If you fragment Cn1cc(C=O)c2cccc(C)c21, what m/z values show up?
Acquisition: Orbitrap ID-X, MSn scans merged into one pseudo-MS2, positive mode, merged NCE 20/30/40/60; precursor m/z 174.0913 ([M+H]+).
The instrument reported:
strong (>30%): 130.065 131.073 146.096
medium (5-30%): 51.023 77.038 79.054 89.039 95.049 103.054 105.070 144.081 174.091
weak (<5%): 90.046 102.046 116.049 145.089
